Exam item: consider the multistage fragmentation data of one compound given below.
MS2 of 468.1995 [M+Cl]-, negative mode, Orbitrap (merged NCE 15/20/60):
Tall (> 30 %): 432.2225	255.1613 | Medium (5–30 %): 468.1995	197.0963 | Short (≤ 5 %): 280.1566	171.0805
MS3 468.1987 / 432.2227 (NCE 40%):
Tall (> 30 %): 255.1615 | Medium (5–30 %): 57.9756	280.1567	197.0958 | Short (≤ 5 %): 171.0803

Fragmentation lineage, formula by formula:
C25H31ClN5S-, minus ClH gives C25H30N5S-
{"formula": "C25H31N5S", "name": "3-[4-METHYL-2-(4-METHYLPIPERAZIN-1-YL)QUINOLIN-6-YL]-1-[2-(3-METHYLPHENYL)ETHYL]THIOUREA", "smiles": "Cc1cccc(CCNC(=S)Nc2ccc3nc(N4CCN(C)CC4)cc(C)c3c2)c1"}
